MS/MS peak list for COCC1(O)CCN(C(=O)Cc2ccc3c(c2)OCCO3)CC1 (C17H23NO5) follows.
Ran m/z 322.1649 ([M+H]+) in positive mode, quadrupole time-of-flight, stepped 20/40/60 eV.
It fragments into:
96.0820	47	C6H10N+
123.0449	14	C7H7O2+
128.1078	48	C7H14NO+
146.1182	18	C7H16NO2+
149.0606	100	C9H9O2+
272.1287	16	C16H18NO3+
304.1554	29	C17H22NO4+
322.1653	89	C17H24NO5+
